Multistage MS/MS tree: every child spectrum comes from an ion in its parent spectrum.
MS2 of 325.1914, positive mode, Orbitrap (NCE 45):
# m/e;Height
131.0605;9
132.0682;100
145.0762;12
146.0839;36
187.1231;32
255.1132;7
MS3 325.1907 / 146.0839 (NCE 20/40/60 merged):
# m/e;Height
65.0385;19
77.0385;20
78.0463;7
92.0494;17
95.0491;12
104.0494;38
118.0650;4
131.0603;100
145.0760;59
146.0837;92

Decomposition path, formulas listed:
C20H25N2O2+, minus C11H15O2 gives C9H10N2+
adduct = [M+H]+
formula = C20H24N2O2
smiles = CCC(C)Cn1c(COc2ccc(OC)cc2)nc2ccccc21
